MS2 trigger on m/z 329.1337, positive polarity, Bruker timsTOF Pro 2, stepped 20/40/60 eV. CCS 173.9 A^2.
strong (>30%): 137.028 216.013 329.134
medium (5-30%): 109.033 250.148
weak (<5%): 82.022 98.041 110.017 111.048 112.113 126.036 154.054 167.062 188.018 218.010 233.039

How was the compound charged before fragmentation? [M+H]+. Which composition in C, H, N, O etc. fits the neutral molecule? C15H21FN2O3S. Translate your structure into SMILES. CCC1CCCCN1C(=O)c1ccc(F)c(NS(C)(=O)=O)c1.
